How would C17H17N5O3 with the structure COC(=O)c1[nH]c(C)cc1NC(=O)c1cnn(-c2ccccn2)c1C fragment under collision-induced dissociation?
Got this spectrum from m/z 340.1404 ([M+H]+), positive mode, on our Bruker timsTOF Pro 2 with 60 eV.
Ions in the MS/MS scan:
dominant (30-100%): 78.0344,186.0668,145.0400
intermediate (5-30%): 131.0611,158.0717
minor (0-5%): 105.0451,117.0453,130.0660
